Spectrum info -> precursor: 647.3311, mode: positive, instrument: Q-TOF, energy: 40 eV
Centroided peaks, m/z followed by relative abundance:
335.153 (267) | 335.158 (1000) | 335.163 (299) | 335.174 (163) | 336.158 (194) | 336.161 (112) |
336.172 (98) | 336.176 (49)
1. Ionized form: [2M+Na]+
2. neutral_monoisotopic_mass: 312.1699
3. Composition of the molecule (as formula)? C16H20N6O
4. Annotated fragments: 335.158 C16H20N6NaO+
